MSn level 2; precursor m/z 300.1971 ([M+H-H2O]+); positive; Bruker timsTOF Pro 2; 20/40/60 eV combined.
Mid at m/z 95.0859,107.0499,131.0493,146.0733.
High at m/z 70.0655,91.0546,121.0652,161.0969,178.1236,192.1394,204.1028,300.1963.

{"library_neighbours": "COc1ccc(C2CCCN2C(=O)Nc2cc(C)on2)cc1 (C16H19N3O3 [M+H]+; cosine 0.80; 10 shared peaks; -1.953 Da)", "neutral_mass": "317.1991", "candidate_formulas": "C16H28FNO4 (+0.5 ppm), C19H27NO3 (+4.1 ppm), C14H25F2N5O (-7.3 ppm), C14H27F4NO2 (+8.2 ppm), C12H24FN7O2 (+8.9 ppm); 13 CHNOPSFCl formulas within 10 ppm", "formula": "C19H27NO3", "precursor_ion": "C19H26NO2+", "fragments": "204.1028 C12H14NO2+, 192.1394 C12H18NO+, 178.1236 C11H16NO+, 161.0969 C11H13O+, 146.0733 C10H10O+, 121.0652 C8H9O+, 91.0546 C7H7+, 70.0655 C4H8N+", "diagnostic_ions": "91.0546 = benzyl/tropylium, 70.0655 = pyrrolinium (proline/pyrrolidine immonium)", "smiles": "C1CC(c2ccccc2OC)N(C(=O)CC2(O)CCCCC2)C1"}
